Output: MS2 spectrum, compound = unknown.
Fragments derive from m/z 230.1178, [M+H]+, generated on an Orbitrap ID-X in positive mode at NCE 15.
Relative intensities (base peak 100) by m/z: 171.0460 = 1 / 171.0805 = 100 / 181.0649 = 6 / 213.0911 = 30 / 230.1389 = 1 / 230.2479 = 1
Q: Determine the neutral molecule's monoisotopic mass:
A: 229.1103
Q: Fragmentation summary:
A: 213.0911 C14H13O2+, 181.0649 C13H9O+, 171.0805 C12H11O+
Q: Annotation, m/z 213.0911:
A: C14H13O2+
Q: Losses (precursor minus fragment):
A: H3N (ammonia) to 213.0911
Q: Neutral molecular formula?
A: C14H15NO2
Q: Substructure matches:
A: ester; methoxy; primary amine; benzene ring
Q: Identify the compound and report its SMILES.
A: COC(=O)CC(N)c1cccc2ccccc12
